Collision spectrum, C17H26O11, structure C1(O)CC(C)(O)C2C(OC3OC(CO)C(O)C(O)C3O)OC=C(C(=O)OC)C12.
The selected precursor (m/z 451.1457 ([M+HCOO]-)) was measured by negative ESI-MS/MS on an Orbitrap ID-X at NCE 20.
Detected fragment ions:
451.1436, 6
405.1386, 19 = C17H25O11-
243.0865, 100 = C11H15O6-
179.0349, 5 = C9H7O4-
101.0245, 3 = C4H5O3-
44.9980, 37 = CHO2-
